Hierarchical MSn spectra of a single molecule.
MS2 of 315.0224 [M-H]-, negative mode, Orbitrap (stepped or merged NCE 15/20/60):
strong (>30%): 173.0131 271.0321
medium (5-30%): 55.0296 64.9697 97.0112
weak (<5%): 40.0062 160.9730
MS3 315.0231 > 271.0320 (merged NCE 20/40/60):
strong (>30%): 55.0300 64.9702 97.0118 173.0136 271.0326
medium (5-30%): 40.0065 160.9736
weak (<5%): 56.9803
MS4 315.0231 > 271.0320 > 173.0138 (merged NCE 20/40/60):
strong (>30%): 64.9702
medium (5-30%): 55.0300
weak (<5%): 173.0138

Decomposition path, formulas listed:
C10H11N4O4S2- -(CO2)-> C9H11N4O2S2- -(C5H6S)-> C4H5N4O2S-
Predicted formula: C10H12N4O4S2. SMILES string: Cc1csc(C(=O)O)c1S(=O)(=O)NCc1nncn1C.
